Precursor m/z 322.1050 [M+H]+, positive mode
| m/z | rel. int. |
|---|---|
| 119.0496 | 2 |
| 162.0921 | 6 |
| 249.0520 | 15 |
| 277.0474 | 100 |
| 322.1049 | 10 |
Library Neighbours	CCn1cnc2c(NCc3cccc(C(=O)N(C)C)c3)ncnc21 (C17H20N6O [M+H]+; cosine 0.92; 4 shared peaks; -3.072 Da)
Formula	C15H19N3OS2
Groups	amide; tertiary amine; thioether; benzene ring; thiazole
Smiles	CSc1sc(NC(=O)c2ccc(CN(C)C)cc2)nc1C
Instrument	Bruker timsTOF Pro 2
Collision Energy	20 eV
Ccs	187.8
